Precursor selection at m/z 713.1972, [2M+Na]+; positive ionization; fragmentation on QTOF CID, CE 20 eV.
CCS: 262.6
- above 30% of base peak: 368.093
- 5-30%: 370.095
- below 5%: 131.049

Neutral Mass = 345.1035
Formula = C18H19NO4S
Rdbe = 10
Smiles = COCCc1ccc(S(=O)(=O)NCc2cc3ccccc3o2)cc1
